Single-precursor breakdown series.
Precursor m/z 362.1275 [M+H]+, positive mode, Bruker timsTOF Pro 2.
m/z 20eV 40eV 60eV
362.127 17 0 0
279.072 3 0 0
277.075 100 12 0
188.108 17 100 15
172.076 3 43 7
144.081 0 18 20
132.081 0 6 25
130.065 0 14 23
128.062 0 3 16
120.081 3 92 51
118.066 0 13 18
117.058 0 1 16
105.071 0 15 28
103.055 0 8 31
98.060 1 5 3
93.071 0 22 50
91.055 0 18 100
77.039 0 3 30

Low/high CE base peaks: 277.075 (C14H14ClN2O2+) / 91.055 (C7H7+).
What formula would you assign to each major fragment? 277.075 C14H14ClN2O2+, 188.108 C12H14NO+, 172.076 C11H10NO+, 144.081 C10H10N+, 132.081 C9H10N+, 130.065 C9H8N+, 128.062 C10H8+, 120.081 C8H10N+
Neutral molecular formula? C18H20ClN3O3
Putative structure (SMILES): Cc1noc(Cl)c1CC(=O)NCc1ccc(CN2CCCC2=O)cc1
Identified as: 2-(5-chloro-3-methyl-1,2-oxazol-4-yl)-N-({4-[(2-oxopyrrolidin-1-yl)methyl]phenyl}methyl)acetamide
